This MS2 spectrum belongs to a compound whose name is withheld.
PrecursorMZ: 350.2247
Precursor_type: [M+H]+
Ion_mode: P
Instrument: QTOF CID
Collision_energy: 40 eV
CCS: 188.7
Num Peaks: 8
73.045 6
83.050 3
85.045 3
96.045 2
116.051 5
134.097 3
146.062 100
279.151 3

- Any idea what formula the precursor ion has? C19H29FN3O2+
- Assigned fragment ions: 146.062 C6H9FNO2+; 116.051 C5H7FNO+; 73.045 C4H6F+
- Determine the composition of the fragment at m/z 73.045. C4H6F+
- From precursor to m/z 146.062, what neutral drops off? C13H20N2
- Candidate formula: C19H28FN3O2
- How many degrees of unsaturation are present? 7
- What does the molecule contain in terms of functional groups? alcohol; tertiary amine; urea; benzene ring; pyrrolidine
- Proposed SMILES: Cc1ccc(C(CNC(=O)N2CCC(F)(CO)C2)N2CCCC2)cc1
